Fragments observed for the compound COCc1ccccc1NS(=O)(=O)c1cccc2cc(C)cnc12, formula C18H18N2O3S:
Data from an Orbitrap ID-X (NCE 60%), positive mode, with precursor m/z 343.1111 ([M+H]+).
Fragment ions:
**>30%** 245.1078, 231.1038, 142.0651 [C10H8N+], 115.0542, 232.0999
**5-30%** 246.1155, 160.0758, 230.0968, 247.1234, 104.0494 [C7H6N+], 192.0810, 105.0573 [C7H7N+]
**<5%** 95.0491, 204.0810, 144.0809 [C10H10N+], 218.0964
